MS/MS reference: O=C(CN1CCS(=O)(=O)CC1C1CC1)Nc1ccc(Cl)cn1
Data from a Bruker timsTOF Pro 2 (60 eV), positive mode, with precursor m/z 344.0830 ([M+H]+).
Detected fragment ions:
minor: [139.006]
moderate: [76.019, 80.050, 93.046, 94.066, 108.081, 114.011, 155.001, 169.017]
major: [111.995, 129.022, 141.022]
Collision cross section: 176.5
